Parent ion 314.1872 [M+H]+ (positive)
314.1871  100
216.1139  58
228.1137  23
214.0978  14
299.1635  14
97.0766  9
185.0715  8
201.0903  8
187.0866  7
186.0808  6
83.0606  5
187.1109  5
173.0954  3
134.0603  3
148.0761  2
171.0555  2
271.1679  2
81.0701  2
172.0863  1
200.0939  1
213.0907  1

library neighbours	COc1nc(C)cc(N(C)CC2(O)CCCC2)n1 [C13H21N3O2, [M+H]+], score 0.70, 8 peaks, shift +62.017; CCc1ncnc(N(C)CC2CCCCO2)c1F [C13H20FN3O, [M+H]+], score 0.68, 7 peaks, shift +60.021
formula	C18H23N3O2
fragments	228.1137 C13H14N3O+, 216.1139 C12H14N3O+, 214.0978 C12H12N3O+
name	2-(4-methoxyphenyl)-N-methyl-N-[(oxan-3-yl)methyl]pyrimidin-4-amine
smiles	COc1ccc(-c2nccc(N(C)CC3CCCOC3)n2)cc1
instrument	Bruker timsTOF Pro 2
collision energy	40 eV
ccs	178.3
